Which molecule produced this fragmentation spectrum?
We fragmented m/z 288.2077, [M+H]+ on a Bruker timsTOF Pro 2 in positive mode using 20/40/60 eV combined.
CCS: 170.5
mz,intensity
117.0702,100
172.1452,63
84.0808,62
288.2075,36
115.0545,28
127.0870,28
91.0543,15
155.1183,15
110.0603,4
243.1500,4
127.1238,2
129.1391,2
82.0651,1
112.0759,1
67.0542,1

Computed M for [M+H]+: 288.2077 - 1.0073 = 287.2004
Within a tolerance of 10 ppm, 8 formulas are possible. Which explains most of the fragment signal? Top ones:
C14H26FN3O2 -1.7 ppm, 54%
C17H25N3O +2.3 ppm, 99%
C14H29N3OS -9.4 ppm, 54%
Selected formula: C17H25N3O (error +2.3 ppm, RDBE 7).
Fragment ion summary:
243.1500 C15H19N2O+, loss of dimethylamine or ethylamine (C2H7N)
172.1452 C8H18N3O+, loss of C9H8
155.1183 C8H15N2O+, loss of C9H11N
127.0870 C6H11N2O+, loss of C11H15N
117.0702 C9H9+, loss of C8H17N3O
115.0545 C9H7+, loss of C8H19N3O
110.0603 C6H8NO+, loss of C11H18N2
91.0543 C7H7+, loss of C10H19N3O; benzyl/tropylium
84.0808 C5H10N+, loss of C12H16N2O; tetrahydropyridinium (piperidine type)
What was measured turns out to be CN(C)C1CCCN(C(=O)NC2CCc3ccccc32)C1, i.e. C17H25N3O.
